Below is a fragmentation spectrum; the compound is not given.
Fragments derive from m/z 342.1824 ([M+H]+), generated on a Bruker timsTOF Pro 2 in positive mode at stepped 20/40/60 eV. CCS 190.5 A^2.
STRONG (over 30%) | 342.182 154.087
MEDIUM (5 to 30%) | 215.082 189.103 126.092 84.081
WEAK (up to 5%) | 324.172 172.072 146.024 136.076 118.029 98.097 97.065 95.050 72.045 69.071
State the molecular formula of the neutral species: C19H23N3O3
Resolved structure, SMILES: c1ccc(NC(=O)C2CCCCN(C)C2=O)cc1-c1nc(C)c(C)o1
